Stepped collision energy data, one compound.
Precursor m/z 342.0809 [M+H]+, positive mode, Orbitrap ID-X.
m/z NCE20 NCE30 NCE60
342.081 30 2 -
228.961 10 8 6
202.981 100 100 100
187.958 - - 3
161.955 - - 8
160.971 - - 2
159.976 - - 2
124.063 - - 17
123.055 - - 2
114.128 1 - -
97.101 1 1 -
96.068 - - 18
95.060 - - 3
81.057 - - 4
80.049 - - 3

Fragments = 202.981 C6H8BrN2O+; 124.063 C6H8N2O+; 96.068 C5H8N2+
Formula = C14H20BrN3O2
Smiles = C1(CNC(=O)Nc2cc(=O)n(C)cc2Br)(C(C)C)CC1
